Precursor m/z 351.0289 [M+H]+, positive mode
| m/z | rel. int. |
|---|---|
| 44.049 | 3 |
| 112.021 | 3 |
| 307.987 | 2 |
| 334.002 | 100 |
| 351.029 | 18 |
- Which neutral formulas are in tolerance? C12H10ClF3N4OS (+0.1 ppm), C12H4F2N6O5 (+1.4 ppm), C8H8F5N4O4P (+3.7 ppm); 71 CHNOPSFCl formulas within 5 ppm
- Composition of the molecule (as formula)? C12H10ClF3N4OS
- Proposed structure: CC(N)c1ncc(C(=O)Nc2cc(C(F)(F)F)c(Cl)cn2)s1
- MS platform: Orbitrap ID-X
- CE: 15% (normalized)
